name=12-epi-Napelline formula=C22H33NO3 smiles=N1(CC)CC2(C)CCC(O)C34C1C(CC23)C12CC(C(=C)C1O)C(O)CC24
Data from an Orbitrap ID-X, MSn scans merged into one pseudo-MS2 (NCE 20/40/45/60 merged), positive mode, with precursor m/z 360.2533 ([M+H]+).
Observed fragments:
{360.2528, 100} = C22H34NO3+, {342.2424, 38} = C22H32NO2+, {152.0620, 16}, {147.1167, 8} = C11H15+, {58.0648, 8} = C3H8N+, {91.0541, 6} = C7H7+, {150.0464, 5}, {107.0852, 5} = C8H11+
